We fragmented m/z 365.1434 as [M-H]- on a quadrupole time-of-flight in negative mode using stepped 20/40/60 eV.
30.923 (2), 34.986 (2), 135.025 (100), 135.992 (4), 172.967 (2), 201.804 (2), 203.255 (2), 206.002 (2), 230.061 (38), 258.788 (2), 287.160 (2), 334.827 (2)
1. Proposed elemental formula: C20H19FN4O2
2. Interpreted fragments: 135.025 C8H4FO-
3. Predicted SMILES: Cc1cc(N2CC3C(C2)C3NC(=O)c2cc3cc(F)ccc3o2)nc(C)n1
